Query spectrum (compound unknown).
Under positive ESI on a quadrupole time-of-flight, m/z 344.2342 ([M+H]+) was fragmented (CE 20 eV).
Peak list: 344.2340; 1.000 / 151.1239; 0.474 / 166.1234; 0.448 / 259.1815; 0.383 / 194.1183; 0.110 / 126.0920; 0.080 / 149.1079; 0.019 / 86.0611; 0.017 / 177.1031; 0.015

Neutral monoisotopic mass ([M+H]+): 344.2342 - 1.0073 = 343.2269 Da
Within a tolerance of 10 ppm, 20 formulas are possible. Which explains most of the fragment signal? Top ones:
C17H30FN3O3 -0.6 ppm, 73%
C20H29N3O2 +2.8 ppm, 99%
C13H26FN9O +7.3 ppm, 92%
Chosen: C20H29N3O2. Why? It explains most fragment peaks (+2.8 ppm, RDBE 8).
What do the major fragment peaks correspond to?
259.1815 C16H23N2O+, loss of C4H7NO
194.1183 C11H16NO2+, loss of C9H14N2
166.1234 C10H16NO+, loss of C10H14N2O
151.1239 C9H15N2+, loss of C11H15NO2
126.0920 C7H12NO+, loss of C13H18N2O
Pretty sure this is Cc1c(NC(=O)C2CCC(NC(=O)C3CC3)CC2)cccc1N(C)C - formula checks out as C20H29N3O2.
